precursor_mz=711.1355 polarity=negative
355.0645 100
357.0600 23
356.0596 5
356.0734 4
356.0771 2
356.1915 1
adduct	[2M-H]-
neutral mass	356.0710
formula	C14H17ClN4O3S
instrument	Bruker timsTOF Pro 2
collision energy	40 eV
ccs	244.1
